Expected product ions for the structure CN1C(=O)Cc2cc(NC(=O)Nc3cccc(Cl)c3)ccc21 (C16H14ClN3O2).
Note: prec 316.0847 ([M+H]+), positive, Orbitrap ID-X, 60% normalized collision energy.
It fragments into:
• 93.0570 | 100 C6H7N+
• 107.0727 | 13 C7H9N+
• 128.0259 | 37 C6H7ClN+
• 133.0758 | 6 C8H9N2+
• 135.0915 | 16 C8H11N2+
• 161.0709 | 30 C9H9N2O+
• 163.0866 | 11 C9H11N2O+
• 189.0659 | 6 C10H9N2O2+
